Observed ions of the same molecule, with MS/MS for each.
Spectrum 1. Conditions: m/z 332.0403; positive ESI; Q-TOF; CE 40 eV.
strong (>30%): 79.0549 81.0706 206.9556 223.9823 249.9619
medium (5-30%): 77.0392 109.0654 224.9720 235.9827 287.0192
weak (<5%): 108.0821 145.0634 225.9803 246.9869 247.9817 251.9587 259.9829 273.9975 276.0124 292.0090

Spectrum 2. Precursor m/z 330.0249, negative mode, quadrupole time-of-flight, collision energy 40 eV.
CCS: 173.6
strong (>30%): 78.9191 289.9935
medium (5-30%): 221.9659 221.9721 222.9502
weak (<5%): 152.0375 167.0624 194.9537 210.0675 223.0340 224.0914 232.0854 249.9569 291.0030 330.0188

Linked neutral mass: 331.0330 from 332.0403 as [M+H]+, 331.0322 from 330.0249 as [M-H]-
Formula	C15H14BrN3O
Fragments	from the [M+H]+ precursor, 249.9619 C9H5BrN3O+, 223.9823 C8H7BrN3+, 206.9556 C8H4BrN2+, 81.0706 C6H9+, 79.0549 C6H7+
Smiles	C=C1CC(C)(C(=O)Nc2ccc3cc(Br)cnc3n2)C1
Name	N-(6-bromo-1,8-naphthyridin-2-yl)-1-methyl-3-methylidenecyclobutane-1-carboxamide
